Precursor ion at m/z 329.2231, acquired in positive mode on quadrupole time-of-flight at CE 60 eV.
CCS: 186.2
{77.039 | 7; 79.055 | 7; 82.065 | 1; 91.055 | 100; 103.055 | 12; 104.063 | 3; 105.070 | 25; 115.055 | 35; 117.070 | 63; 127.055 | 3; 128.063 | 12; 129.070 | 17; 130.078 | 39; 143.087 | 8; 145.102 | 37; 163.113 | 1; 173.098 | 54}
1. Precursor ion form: [M+H]+
2. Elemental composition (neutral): C20H28N2O2
3. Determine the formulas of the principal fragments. 173.098 C12H13O+; 145.102 C11H13+; 130.078 C10H10+; 129.070 C10H9+; 117.070 C9H9+; 115.055 C9H7+; 105.070 C8H9+; 91.055 C7H7+
4. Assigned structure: C1CCCC1c1cccc(C(=O)N2CCC(C(=O)N(C)C)CC2)c1
